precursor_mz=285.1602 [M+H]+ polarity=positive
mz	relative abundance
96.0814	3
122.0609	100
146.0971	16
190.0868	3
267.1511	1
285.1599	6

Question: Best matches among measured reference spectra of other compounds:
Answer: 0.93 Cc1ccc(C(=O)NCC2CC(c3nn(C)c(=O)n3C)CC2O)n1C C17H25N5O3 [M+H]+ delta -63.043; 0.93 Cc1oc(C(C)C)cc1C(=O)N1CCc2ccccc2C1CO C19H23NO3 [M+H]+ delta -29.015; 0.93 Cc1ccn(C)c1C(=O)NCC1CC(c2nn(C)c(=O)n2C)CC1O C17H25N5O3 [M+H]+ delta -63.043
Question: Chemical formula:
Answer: C17H20N2O2
Question: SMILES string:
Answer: OCC1c2ccccc2CCN1C(=O)c1ccc(C)n1C
Question: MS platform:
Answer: Bruker timsTOF Pro 2
Question: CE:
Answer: 20 eV
Question: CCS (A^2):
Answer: 165.6
